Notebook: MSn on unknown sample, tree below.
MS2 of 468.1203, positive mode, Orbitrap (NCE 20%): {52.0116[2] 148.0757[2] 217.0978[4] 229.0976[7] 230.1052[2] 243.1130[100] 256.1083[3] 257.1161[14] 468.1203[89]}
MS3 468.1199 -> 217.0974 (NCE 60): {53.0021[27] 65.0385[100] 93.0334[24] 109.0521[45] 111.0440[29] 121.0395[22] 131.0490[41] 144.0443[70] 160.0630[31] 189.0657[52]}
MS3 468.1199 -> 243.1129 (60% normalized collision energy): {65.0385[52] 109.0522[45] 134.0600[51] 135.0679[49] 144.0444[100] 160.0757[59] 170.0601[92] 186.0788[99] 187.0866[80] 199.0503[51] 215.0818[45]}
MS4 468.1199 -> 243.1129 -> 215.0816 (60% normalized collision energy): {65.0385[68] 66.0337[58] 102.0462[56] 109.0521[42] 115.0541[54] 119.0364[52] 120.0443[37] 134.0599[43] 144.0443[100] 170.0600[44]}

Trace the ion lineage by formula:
C21H21F3N3O4S+ -(C9H8F3NO2S)-> C12H13N2O2+
C21H21F3N3O4S+ -(C7H6F3NO2S)-> C14H15N2O2+ -(C2H4)-> C12H11N2O2+
1. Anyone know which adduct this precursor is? [M+H]+
2. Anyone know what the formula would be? C21H20F3N3O4S
3. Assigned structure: CCOc1ccc(-c2ccc(=O)n(CCNS(=O)(=O)c3ccccc3C(F)(F)F)n2)cc1
